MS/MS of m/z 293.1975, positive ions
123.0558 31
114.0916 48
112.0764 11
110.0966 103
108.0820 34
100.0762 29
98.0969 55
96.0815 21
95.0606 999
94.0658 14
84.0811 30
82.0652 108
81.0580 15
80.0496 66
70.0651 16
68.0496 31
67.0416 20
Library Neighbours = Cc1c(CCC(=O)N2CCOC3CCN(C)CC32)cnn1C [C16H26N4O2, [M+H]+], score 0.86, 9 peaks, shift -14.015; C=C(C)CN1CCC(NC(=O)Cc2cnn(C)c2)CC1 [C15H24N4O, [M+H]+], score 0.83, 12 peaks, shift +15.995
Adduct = [M+H]+
Neutral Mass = 292.1899
Formula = C15H24N4O2
Fragments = 110.0966 C7H12N+, 95.0606 C5H7N2+, 82.0652 C5H8N+
Diagnostic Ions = 100.0762 = methylene-morpholinium; 84.0811 = tetrahydropyridinium (piperidine type)
Rdbe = 6
Name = 1-{6-ethyl-octahydro-1H-pyrido[3,4-b][1,4]oxazin-1-yl}-2-(1-methyl-1H-pyrazol-4-yl)ethan-1-one
Smiles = CCN1CCC2C(C1)OCCN2C(=O)Cc1cnn(C)c1
Instrument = Bruker timsTOF Pro 2
Collision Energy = 60 eV
Ccs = 171.3
